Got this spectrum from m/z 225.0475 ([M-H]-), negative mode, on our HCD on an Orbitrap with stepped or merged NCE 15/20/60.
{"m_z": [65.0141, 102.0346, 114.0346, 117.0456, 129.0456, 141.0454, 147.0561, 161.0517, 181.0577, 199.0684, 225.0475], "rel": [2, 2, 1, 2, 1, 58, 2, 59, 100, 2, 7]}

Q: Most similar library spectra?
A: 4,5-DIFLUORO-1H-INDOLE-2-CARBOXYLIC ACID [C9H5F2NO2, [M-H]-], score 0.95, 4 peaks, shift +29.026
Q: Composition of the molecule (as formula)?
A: C10H8F2N2O2
Q: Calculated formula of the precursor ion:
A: C10H7F2N2O2-
Q: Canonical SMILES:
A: c1cccc2c1nc(C(F)(F)C(=O)O)n2C
